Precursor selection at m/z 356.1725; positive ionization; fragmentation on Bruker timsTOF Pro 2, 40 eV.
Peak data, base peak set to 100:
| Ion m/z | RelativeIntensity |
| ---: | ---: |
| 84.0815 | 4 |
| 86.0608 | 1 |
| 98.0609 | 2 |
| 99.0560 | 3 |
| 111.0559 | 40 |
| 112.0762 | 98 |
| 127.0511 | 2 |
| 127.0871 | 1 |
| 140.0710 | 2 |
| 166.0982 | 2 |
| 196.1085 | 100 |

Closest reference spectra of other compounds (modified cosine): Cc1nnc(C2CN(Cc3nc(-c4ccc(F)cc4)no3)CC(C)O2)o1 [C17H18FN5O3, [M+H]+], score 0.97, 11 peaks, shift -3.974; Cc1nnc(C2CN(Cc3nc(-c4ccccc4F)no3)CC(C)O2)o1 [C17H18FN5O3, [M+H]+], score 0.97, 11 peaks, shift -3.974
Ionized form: [M+H]+
Candidate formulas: C18H21N5O3 (+2.2 ppm), C16H31Cl2NO3 (-8.1 ppm), C8H22ClF4N9 (+8.3 ppm), C18H26FNO3S (+9.8 ppm); 46 CHNOPSFCl formulas within 10 ppm
Empirical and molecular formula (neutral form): C18H21N5O3
Which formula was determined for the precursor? C18H22N5O3+
Can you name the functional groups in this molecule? tertiary amine; benzene ring; morpholine
Identify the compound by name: (2R,6R)-4-[(3-benzyl-1,2,4-oxadiazol-5-yl)methyl]-2-methyl-6-(5-methyl-1,3,4-oxadiazol-2-yl)morpholine
Assigned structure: Cc1nnc(C2CN(Cc3nc(Cc4ccccc4)no3)CC(C)O2)o1
